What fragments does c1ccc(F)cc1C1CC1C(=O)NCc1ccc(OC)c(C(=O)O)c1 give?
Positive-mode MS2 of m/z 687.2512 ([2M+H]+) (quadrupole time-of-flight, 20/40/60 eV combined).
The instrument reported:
strong (>30%): 165.055
medium (5-30%): 133.029 [C8H5O2+] 135.044 [C8H7O2+] 153.055 [C8H9O3+] 163.056 [C10H8FO+]
weak (<5%): 192.082 [C11H11FNO+]
